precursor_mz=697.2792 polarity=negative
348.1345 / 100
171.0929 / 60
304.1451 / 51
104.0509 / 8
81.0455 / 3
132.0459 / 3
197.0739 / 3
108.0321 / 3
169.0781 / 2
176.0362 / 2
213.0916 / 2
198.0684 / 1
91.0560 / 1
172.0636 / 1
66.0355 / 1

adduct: [2M-H]-
formula: C20H19N3O3
smiles: Cc1c(C(=O)NCc2cccc(C(=O)O)c2)cnn1Cc1ccccc1
instrument: Bruker timsTOF Pro 2
collision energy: 60 eV
ccs: 257.9
